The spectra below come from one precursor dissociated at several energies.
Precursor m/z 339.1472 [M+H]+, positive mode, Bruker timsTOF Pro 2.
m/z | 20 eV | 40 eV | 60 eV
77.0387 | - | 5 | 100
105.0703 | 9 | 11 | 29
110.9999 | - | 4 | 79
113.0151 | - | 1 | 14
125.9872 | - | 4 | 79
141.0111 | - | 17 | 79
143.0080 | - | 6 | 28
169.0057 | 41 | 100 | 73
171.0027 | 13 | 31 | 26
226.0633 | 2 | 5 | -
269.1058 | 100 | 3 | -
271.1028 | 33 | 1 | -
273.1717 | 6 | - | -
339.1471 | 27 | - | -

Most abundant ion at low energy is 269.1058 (C13H18ClN2O2+); at high energy it is 77.0387 (C6H5+).
Question: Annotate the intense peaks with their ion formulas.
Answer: 269.1058 C13H18ClN2O2+; 169.0057 C8H6ClO2+; 141.0111 C7H6ClO+; 125.9872 C6H3ClO+; 113.0151 C6H6Cl+; 110.9999 C6H4Cl+; 77.0387 C6H5+
Question: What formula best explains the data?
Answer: C17H23ClN2O3
Question: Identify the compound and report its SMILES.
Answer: O(C)c1cc(C(=O)N2CCCN(C(=O)C(C)C)CC2)ccc1Cl
